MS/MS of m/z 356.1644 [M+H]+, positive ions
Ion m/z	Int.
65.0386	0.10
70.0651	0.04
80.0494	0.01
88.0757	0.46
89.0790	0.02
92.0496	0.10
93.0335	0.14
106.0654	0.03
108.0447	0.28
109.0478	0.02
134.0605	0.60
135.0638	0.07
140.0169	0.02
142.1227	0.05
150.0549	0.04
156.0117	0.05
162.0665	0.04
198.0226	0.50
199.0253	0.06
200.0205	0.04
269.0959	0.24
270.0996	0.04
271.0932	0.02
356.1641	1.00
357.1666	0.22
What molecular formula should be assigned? C16H25N3O4S
Q: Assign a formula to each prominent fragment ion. 269.0959 C12H17N2O3S+, 198.0226 C8H8NO3S+, 142.1227 C8H16NO+, 134.0605 C8H8NO+, 93.0335 C6H5O+, 92.0496 C6H6N+, 88.0757 C4H10NO+, 65.0386 C5H5+
Precursor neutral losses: C4H9NO (morpholine) to 269.0959
Predicted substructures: amide; tertiary amine; sulfonamide; benzene ring; morpholine
Assigned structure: c1cc(S(=O)(=O)NCC(C)(C)N2CCOCC2)ccc1NC(C)=O
Assigned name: N-(4-{[2-methyl-2-(morpholin-4-yl)propyl]sulfamoyl}phenyl)acetamide
Instrument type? Bruker timsTOF Pro 2
Which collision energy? 20/40/60 eV combined
Collision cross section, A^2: 185.3
